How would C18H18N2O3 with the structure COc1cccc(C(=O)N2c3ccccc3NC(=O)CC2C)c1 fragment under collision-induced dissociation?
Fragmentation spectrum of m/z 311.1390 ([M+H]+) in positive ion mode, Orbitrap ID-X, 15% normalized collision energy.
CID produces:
Dominant [> 30 %]	135.044 / 159.091
Intermediate [5–30 %]	225.102 / 243.113 / 311.139
Minor [≤ 5 %]	267.113 / 293.129
